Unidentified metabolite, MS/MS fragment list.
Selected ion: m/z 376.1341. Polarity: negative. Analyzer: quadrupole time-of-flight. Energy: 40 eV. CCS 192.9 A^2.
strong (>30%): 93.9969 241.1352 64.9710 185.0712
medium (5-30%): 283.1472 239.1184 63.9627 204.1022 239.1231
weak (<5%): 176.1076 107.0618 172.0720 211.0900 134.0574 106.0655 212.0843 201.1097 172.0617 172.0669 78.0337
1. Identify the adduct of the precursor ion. [M-H]-
2. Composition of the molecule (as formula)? C18H23N3O4S
3. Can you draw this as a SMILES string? CNS(=O)(=O)c1cc(C(=O)N2CCCCCC2c2ccncc2)c(C)o1
